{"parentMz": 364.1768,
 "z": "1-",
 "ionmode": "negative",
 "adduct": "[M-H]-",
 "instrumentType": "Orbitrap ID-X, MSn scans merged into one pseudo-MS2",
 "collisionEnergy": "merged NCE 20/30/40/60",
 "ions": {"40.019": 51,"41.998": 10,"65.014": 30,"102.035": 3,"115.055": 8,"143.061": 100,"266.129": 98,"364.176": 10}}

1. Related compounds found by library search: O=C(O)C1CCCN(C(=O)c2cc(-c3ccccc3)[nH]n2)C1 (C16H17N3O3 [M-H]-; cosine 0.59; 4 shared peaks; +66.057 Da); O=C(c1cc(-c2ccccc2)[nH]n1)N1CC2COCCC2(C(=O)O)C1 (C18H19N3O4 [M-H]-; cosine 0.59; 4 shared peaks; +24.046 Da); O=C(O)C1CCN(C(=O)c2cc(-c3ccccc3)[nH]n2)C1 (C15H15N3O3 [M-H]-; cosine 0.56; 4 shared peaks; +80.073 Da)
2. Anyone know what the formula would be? C20H23N5O2
3. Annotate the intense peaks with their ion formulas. 266.129 C16H16N3O-; 143.061 C9H7N2-; 65.014 C3HN2-; 41.998 CNO-
4. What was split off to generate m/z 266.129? C4H6N2O
5. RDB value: 12
6. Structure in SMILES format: c1(-c2ccccc2)cc(C(=O)NC2(c3nc(CC)no3)CCCCC2)[nH]n1
7. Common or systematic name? N-[1-(3-ETHYL-1,2,4-OXADIAZOL-5-YL)CYCLOHEXYL]-3-PHENYL-1H-PYRAZOLE-5-CARBOXAMIDE
